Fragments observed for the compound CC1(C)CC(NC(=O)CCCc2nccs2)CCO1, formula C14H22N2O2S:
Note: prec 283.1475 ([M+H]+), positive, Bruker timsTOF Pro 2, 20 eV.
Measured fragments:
strong (>30%): 154.033 [C7H8NOS+] 283.148 [C14H23N2O2S+]
medium (5-30%): 171.059 [C7H11N2OS+] 95.086 [C7H11+] 113.097 [C7H13O+]
weak (<5%): 126.038 [C6H8NS+] 265.137 [C14H21N2OS+]
